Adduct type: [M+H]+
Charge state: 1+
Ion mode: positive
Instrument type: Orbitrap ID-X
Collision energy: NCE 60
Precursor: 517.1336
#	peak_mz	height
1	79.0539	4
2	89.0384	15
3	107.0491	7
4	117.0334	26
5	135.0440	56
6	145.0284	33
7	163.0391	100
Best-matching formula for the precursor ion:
C25H25O12+
Annotate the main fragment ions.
163.0391 C9H7O3+; 145.0284 C9H5O2+; 135.0440 C8H7O2+
Do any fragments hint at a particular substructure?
163.0391 = caffeoyl acylium
Neutral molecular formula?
C25H24O12
Natural-product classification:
Shikimates and Phenylpropanoids; Phenylpropanoids (C6-C3); Cinnamic acids and derivatives
Top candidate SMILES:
O=C(C=Cc1ccc(O)c(O)c1)OC1CC(O)(C(=O)O)CC(O)C1OC(=O)C=Cc1ccc(O)c(O)c1
Where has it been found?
Ipomoea batatas, Cynara cardunculus, Coffea canephora, Coffea arabica and 35 more
